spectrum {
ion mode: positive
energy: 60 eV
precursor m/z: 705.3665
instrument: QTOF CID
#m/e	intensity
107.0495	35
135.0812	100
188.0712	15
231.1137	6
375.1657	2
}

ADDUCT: [2M+H]+
FORMULA: C21H24N2O3
DIAGNOSTIC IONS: 107.0495 = hydroxybenzyl
SMILES: CCOc1ccc(CN(C)C(=O)c2cccc(N3CCCC3=O)c2)cc1
NAME: N-[(4-ethoxyphenyl)methyl]-N-methyl-3-(2-oxopyrrolidin-1-yl)benzamide
